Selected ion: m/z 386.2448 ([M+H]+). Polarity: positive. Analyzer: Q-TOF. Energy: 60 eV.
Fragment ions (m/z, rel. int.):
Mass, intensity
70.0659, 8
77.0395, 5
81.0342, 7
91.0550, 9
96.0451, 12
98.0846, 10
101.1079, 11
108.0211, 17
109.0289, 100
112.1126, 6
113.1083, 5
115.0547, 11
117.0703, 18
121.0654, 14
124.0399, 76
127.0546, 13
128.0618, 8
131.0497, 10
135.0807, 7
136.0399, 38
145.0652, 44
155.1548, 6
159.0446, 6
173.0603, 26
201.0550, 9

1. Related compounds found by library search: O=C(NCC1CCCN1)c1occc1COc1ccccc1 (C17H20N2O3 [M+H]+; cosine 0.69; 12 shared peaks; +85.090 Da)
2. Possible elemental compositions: C16H37Cl2N5O (0.0 ppm), C22H31N3O3 (+2.5 ppm), C15H28FN9O2 (+6.6 ppm), C27H31NO (-7.9 ppm); 44 CHNOPSFCl formulas within 10 ppm
3. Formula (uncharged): C22H31N3O3
4. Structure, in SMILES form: CC(C)C(CNC(=O)c1occc1COc1ccccc1)N1CCN(C)CC1
